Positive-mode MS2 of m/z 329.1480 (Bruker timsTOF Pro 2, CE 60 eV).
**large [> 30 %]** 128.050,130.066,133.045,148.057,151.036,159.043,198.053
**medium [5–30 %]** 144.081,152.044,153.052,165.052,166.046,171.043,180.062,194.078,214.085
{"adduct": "[M+H]+", "formula": "C16H19F3N2O2", "rdbe": "7", "groups": "amide, tertiary amine, benzene ring, morpholine, trifluoromethyl", "smiles": "c1cccc(C(F)(F)F)c1C1CN(CC(=O)NC2CC2)CCO1"}
